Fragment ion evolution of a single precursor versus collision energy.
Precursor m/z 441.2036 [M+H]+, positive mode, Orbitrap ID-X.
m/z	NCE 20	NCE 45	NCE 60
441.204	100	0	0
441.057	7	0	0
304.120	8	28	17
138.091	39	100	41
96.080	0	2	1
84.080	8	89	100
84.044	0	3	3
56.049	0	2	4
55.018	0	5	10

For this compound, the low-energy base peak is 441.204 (C25H25N6O2+) and the high-energy base peak is 84.080 (C5H10N+).
FORMULA	C25H24N6O2
SMILES	C=CC(=O)N1CCCC(n2nc(-c3ccc(Oc4ccccc4)cc3)c3c(N)ncnc32)C1
NAME	Ibrutinib
